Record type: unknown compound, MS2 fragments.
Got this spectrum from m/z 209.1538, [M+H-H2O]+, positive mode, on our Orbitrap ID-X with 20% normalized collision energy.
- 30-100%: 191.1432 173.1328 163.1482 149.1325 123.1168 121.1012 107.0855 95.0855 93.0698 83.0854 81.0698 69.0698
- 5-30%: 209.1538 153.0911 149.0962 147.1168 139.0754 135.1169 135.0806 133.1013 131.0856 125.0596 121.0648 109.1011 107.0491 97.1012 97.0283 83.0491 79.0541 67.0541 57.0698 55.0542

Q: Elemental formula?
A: C13H22O3
Q: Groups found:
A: lactone; alcohol
Q: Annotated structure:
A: CCC(C)(O)CCCCCC1C=CC(=O)O1
Q: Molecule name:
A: (2S)-2-(6-hydroxy-6-methyloctyl)-2H-furan-5-one
